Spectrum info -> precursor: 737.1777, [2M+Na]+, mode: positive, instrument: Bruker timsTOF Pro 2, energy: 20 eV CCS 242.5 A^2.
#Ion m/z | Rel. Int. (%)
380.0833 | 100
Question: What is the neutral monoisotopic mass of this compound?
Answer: 357.0936
Question: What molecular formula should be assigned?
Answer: C15H14F3N3O4
